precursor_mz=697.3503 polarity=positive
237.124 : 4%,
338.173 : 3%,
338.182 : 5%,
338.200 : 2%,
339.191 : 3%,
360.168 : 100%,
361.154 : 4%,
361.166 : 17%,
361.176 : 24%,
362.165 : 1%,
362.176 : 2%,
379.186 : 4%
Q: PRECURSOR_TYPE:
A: [2M+Na]+
Q: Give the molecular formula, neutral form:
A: C20H23N3O2
Q: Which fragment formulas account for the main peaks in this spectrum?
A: 360.168 C20H23N3NaO2+
Q: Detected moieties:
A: amide, benzene ring, pyridine
Q: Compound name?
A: N-(3-carbamoylcyclohexyl)-2-methyl-3-(pyridin-2-yl)benzamide
Q: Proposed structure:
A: Cc1c(C(=O)NC2CCCC(C(N)=O)C2)cccc1-c1ccccn1
Q: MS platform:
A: Bruker timsTOF Pro 2
Q: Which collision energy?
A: stepped 20/40/60 eV
